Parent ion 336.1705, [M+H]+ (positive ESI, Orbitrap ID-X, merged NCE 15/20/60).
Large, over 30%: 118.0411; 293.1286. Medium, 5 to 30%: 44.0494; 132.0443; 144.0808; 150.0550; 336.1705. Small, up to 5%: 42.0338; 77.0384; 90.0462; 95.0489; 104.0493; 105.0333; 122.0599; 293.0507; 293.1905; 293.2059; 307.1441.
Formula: C20H21N3O2. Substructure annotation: amide, tertiary amine, benzene ring, indole. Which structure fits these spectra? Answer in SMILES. CN1CCc2c(c3ccccc3n2Cc2ccc(C(=O)NO)cc2)C1. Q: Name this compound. Tubastatin A.
